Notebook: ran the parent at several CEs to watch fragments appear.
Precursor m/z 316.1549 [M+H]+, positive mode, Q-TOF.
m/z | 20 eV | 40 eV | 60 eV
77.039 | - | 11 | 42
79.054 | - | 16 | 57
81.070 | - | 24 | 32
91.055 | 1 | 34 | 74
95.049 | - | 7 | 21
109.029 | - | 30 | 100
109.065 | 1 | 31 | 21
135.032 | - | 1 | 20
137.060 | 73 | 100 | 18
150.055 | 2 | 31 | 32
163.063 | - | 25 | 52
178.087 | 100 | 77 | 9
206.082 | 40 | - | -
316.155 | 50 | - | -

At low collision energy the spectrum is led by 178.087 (C10H12NO2+); at high energy, 109.029 (C6H5O2+) takes over.
- Give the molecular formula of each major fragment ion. 206.082 C11H12NO3+, 178.087 C10H12NO2+, 163.063 C9H9NO2+, 150.055 C8H8NO2+, 137.060 C8H9O2+, 135.032 C7H5NO2+, 109.065 C7H9O+, 109.029 C6H5O2+
- Formula: C18H21NO4
- Which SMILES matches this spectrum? COc1ccc2c(c1)N(C(=O)c1occc1C(C)C)CC(C)O2
